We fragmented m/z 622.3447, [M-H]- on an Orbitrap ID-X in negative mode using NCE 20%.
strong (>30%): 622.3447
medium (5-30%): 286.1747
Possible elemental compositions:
C35H45N9S (+0.2 ppm), C34H47ClFN7O (+0.8 ppm), C30H49N5O9 (-1.7 ppm), C39H49ClF3N (+2.3 ppm), C25H49N7O11 (+4.8 ppm); 169 CHNOPSFCl formulas within 5 ppm
Suggest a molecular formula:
C30H49N5O9
Which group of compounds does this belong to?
Organic acids and derivatives > Peptidomimetics > Depsipeptides
Give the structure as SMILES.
CCC(C)C1NC(=O)C2CCCN2C(=O)C(CC(C)C(=O)O)OC(=O)CCNC(=O)C(C)N(C)C(=O)C(C(C)C)N(C)C1=O
What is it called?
Destruxin D
Known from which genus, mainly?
Metarhizium
